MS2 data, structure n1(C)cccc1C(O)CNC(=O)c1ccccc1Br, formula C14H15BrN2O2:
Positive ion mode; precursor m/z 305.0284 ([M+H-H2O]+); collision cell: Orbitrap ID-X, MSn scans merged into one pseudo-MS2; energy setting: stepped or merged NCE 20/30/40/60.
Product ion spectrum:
[50.015, 6];[66.046, 3];[75.023, 21];[76.031, 48];[94.041, 21];[154.949, 8];[172.960, 18];[182.944, 100];[182.955, 44];[305.028, 9]
